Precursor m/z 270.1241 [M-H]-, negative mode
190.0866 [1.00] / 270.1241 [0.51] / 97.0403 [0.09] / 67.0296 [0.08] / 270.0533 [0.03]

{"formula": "C15H17N3O2", "smiles": "CC1(C)COc2ccc(C(=O)NCc3ccn[nH]3)cc21", "instrument": "Orbitrap ID-X", "collision_energy": "NCE 20%"}
